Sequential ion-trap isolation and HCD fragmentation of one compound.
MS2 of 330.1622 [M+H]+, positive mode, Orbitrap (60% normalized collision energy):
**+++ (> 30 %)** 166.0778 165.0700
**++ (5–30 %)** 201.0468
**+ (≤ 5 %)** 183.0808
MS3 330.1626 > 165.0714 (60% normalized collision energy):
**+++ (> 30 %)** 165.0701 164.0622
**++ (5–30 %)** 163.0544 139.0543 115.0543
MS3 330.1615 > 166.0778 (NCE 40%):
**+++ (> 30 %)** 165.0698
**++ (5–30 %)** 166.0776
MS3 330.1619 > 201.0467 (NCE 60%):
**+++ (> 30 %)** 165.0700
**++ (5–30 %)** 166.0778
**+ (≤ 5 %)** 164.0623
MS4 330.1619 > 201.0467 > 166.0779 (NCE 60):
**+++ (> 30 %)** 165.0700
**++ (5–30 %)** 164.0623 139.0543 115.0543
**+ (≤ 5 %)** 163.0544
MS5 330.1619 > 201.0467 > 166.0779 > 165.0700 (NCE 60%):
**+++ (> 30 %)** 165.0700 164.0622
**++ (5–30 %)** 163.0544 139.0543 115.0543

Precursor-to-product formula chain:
C20H25ClNO+ -(C7H15ClNO)-> C13H10+
C20H25ClNO+ -(C7H15NO)-> C13H10Cl+ -(Cl)-> C13H10+ -(H)-> C13H9+
1. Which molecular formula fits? C20H24ClNO
2. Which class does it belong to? Benzenoids > Benzene and substituted derivatives > Diphenylmethanes
3. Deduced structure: Clc1ccc(C(OCCN2CCCCC2)c2ccccc2)cc1
4. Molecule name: cloperastine
